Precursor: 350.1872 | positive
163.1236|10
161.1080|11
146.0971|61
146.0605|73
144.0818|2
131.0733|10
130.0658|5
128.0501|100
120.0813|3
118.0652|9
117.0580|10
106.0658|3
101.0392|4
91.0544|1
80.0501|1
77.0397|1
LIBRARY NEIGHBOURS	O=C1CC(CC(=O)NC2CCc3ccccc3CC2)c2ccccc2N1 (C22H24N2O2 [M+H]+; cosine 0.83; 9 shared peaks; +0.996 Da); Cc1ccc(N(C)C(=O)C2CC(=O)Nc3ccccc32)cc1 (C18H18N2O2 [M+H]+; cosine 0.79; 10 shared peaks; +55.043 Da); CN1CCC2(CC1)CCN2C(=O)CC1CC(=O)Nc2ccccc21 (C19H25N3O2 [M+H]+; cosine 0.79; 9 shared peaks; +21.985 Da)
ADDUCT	[M+H]+
FORMULA	C21H23N3O2
PRECURSOR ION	C21H24N3O2+
GROUPS	amide, lactam, benzene ring, pyridine, piperidine
SMILES	O=C1CC(CC(=O)N2CCC(c3ccccn3)CC2)c2ccccc2N1
INSTRUMENT	Bruker timsTOF Pro 2
COLLISION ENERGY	60 eV
CCS	179.9
